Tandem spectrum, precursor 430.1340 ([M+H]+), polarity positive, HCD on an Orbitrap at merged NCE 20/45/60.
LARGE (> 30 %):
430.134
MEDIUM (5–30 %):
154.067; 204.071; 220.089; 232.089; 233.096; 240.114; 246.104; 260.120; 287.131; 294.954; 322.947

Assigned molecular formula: C20H20FN5O3S
Structure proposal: COc1ccc(-c2ncnc(N3CCN(S(=O)(=O)c4cccnc4)CC3)c2F)cc1
